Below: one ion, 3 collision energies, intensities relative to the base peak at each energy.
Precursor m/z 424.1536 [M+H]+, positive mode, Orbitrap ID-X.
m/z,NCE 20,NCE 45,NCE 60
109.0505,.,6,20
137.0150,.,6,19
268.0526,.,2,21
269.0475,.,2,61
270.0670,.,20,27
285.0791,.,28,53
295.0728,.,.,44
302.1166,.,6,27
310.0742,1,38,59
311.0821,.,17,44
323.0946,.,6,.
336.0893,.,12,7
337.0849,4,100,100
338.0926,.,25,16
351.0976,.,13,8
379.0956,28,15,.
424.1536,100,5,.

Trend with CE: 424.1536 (C22H23ClN5O2+) dominant early, 337.0849 (C18H14ClN4O+) dominant late.
Question: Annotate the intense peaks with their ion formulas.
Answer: 379.0956 C20H16ClN4O2+; 337.0849 C18H14ClN4O+; 336.0893 C19H15ClN3O+; 310.0742 C17H13ClN3O+; 302.1166 C15H17ClN5+; 295.0728 C16H12ClN4+; 285.0791 C16H14ClN2O+; 268.0526 C16H11ClNO+
Question: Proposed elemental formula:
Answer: C22H22ClN5O2
Question: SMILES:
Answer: CCNC(=O)CC1N=C(c2ccc(Cl)cc2)c2cc(OC)ccc2-n2c(C)nnc21
